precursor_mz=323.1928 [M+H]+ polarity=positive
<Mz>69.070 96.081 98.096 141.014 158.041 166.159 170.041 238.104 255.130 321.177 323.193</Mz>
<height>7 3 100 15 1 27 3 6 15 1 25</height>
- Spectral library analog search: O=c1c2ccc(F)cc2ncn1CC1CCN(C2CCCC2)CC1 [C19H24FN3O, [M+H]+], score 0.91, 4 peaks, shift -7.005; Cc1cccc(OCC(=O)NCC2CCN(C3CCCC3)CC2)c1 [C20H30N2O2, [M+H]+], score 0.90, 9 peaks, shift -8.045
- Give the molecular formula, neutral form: C18H24F2N2O
- Rings/DBs: 7
- What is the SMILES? O=C(NCC1CCN(C2CCCC2)CC1)c1c(F)cccc1F
- Instrument: Orbitrap ID-X
- Energy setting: 45% (normalized)
